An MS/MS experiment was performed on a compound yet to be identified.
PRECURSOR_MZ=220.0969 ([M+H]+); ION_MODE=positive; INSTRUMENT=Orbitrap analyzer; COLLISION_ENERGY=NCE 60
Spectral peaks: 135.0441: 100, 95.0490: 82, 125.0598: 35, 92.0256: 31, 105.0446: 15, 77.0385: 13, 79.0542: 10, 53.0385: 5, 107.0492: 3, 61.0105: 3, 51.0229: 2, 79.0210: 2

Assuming [M+H]+, what neutral mass results? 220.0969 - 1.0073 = 219.0896 Da.
Candidate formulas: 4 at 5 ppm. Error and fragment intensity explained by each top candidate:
C12H13NO3 +0.4 ppm, 93%
C7H14ClN5O +4.3 ppm, 66%
C9H14FNO4 -4.9 ppm, 44%
Top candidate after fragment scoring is C12H13NO3 at +0.4 ppm with RDBE 7.
Peak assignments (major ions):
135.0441 C8H7O2+, loss of C4H7NO; methylenedioxybenzyl or methoxybenzoyl
95.0490 C6H7O+, loss of C6H7NO2
92.0256 C6H4O+, loss of C6H10NO2
79.0542 C6H7+, loss of C6H7NO3
77.0385 C6H5+, loss of C6H9NO3; phenyl
Answer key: aniracetam (C12H13NO3); SMILES COc1ccc(C(=O)N2CCCC2=O)cc1
Assigned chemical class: Benzoic acids and derivatives
